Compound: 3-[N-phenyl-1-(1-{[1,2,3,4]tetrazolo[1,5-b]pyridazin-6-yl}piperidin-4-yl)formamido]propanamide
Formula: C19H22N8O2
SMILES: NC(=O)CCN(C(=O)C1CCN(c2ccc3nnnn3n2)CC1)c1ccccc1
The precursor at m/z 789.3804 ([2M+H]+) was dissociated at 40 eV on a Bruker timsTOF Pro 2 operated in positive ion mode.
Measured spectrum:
82.065 3 C5H8N+
120.081 10 C8H10N+
147.089 6
147.093 35 C9H11N2+
148.076 3 C9H10NO+
165.103 8 C9H13N2O+
175.087 16 C10H11N2O+
175.099 4
339.181 11
340.187 10
395.194 100 C19H23N8O2+
